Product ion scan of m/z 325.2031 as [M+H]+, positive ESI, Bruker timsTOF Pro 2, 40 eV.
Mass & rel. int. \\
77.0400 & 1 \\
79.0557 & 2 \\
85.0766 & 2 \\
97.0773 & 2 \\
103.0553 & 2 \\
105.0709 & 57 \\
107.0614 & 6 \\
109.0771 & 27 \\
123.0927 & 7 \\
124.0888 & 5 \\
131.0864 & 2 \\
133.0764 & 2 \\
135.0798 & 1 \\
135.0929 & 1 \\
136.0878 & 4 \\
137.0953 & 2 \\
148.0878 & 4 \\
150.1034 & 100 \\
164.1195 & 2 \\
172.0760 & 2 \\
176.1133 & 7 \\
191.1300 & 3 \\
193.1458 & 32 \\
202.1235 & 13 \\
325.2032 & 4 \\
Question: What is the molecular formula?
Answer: C19H24N4O
Question: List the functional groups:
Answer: amide; aniline nitrogen; benzene ring; piperazine
Question: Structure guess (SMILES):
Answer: Cc1cnc(C)c(N2CCN(C(=O)Cc3ccccc3C)CC2)n1
